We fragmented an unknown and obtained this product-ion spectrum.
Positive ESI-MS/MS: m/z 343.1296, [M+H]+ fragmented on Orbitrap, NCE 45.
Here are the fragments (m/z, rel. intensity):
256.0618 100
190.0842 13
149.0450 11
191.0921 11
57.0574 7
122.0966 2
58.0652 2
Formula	C13H21F3N2O3S
Smiles	C1CCC2(C(F)(F)F)CN(CC(=O)NC(C)C)CC2S1(=O)=O
